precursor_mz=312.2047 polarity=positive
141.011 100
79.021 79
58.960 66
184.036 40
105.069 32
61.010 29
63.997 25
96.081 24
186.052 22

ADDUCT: [M+Na]+
NEUTRAL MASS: 289.2154
CANDIDATE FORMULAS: C17H27N3O (+0.2 ppm), C14H28FN3O2 (-3.7 ppm)
FORMULA: C17H27N3O
FRAGMENTS: 96.081 C6H10N+
GROUPS: amide, pyrazole
SMILES: C1(CN(C)C(=O)Cn2cc(C3CCC3)cn2)CCCCC1
INSTRUMENT: Orbitrap ID-X
COLLISION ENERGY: NCE 60
